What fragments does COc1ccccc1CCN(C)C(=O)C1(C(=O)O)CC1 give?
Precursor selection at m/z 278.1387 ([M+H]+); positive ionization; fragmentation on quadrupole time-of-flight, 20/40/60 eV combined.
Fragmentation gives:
<peaks>
pico 77.039 intens. 16 = C6H5+,
pico 79.054 intens. 16 = C6H7+,
pico 91.054 intens. 4 = C7H7+,
pico 95.013 intens. 4 = C5H3O2+,
pico 103.055 intens. 15 = C8H7+,
pico 105.070 intens. 34 = C8H9+,
pico 113.024 intens. 4 = C5H5O3+,
pico 120.057 intens. 6 = C8H8O+,
pico 135.081 intens. 100 = C9H11O+,
pico 192.102 intens. 4 = C11H14NO2+,
pico 242.118 intens. 5 = C15H16NO2+,
pico 260.129 intens. 4 = C15H18NO3+,
pico 278.140 intens. 3 = C15H20NO4+
</peaks>
